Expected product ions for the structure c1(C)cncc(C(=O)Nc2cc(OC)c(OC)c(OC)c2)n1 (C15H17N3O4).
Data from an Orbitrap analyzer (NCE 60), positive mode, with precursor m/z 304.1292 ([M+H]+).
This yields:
111.055 | 999 / 168.065 | 397 [C8H10NO3+] / 66.034 | 324 / 140.070 | 127 [C7H10NO2+] / 152.047 | 120 [C8H8O3+] / 81.033 | 108 / 93.044 | 100 [C5H5N2+]
